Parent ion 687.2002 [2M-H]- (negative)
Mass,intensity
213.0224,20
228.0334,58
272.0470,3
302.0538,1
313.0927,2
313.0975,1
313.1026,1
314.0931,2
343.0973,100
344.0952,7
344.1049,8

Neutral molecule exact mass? 344.1042. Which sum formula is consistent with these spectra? C14H20N2O6S. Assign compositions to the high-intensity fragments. 228.0334 C9H10NO4S-, 213.0224 C9H9O4S-. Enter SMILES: C(=O)(CCCNS(=O)(=O)c1ccc2c(c1)OCCCO2)NOC. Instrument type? Bruker timsTOF Pro 2. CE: stepped 20/40/60 eV. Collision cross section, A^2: 238.6.
